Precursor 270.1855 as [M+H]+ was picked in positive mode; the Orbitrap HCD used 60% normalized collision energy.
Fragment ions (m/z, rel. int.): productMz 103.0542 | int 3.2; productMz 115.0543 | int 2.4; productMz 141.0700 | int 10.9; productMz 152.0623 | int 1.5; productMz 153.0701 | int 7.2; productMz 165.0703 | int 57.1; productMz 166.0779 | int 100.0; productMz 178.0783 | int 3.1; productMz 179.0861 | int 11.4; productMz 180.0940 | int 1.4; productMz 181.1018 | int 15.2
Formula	C18H23NO
Smiles	c1(C(OCCN(C)C)c2ccccc2)ccccc1C
Name	Lopac-O-3752
